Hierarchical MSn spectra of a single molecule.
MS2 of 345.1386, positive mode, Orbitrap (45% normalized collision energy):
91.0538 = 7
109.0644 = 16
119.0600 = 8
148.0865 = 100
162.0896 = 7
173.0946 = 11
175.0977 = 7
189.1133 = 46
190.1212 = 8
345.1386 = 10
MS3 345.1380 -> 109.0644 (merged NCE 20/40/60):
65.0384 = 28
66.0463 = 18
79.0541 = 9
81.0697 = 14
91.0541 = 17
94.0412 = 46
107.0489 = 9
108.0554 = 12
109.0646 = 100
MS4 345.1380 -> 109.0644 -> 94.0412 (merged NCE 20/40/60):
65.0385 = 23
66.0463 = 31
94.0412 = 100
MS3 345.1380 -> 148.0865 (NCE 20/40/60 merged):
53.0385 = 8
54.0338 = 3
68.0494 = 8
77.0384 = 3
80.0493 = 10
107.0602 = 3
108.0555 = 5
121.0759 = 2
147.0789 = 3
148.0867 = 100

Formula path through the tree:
C17H21N4O2S+ -(C9H11NO2S)-> C8H10N3+
adduct: [M+H]+
formula: C17H20N4O2S
smiles: Cc1cccc(S(=O)(=O)NCCCc2cnc3cc(C)nn3c2)c1
